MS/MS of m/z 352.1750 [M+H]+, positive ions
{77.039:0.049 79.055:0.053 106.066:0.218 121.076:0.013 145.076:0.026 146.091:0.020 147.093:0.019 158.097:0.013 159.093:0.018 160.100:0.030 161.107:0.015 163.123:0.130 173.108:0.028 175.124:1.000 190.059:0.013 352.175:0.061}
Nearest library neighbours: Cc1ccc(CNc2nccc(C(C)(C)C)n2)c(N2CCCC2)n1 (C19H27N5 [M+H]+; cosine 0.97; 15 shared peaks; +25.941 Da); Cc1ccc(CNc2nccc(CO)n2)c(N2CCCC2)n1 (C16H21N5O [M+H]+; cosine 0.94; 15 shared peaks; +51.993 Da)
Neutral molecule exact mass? 351.1671
Formula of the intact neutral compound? C17H20F3N5
What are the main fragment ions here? 175.124 C11H15N2+; 163.123 C10H15N2+; 106.066 C7H8N+; 77.039 C6H5+
Annotation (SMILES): Cc1cc(C(F)(F)F)nc(NCc2ccc(C)nc2N2CCCC2)n1
Which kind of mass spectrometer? Bruker timsTOF Pro 2
CE: 20/40/60 eV combined
Collision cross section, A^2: 175.6
